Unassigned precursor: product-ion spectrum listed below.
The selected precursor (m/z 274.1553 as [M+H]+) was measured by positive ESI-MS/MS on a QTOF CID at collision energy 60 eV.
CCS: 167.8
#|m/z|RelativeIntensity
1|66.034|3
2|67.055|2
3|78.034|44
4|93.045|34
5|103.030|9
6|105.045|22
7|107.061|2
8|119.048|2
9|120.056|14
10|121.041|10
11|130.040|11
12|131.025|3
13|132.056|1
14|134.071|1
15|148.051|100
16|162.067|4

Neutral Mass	273.1477
Precursor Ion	C15H20N3O2+
Formula	C15H19N3O2
Rdbe	8
Groups	alcohol; pyridine; pyrimidine
Smiles	CC1CCC(O)(Cn2cnc3cnccc3c2=O)CC1
